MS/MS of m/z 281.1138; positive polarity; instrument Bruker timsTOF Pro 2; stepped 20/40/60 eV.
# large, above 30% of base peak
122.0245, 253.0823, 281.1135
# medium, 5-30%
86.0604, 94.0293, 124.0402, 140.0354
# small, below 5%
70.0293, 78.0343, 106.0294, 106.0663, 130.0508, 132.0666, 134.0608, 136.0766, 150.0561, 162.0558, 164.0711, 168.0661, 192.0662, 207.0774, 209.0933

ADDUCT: [M+H]+
NEUTRAL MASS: 280.1059
FORMULA: C13H16N2O5
FRAGMENTS: 253.0823 C11H13N2O5+; 150.0561 C8H8NO2+; 140.0354 C6H6NO3+; 130.0508 C5H8NO3+; 124.0402 C6H6NO2+; 122.0245 C6H4NO2+; 94.0293 C5H4NO+; 86.0604 C4H8NO+
SMILES: CCOc1ccc(C(=O)N2CCOCC2C(=O)O)cn1
